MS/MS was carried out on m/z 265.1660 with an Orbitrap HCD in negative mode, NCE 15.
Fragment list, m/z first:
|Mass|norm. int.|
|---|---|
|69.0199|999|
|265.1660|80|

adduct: [M-H]-
formula: C13H22N4O2
groups: carboxylic acid
smiles: C1CC(CC(=O)O)(n2cnnn2)CCC1C(C)(C)C
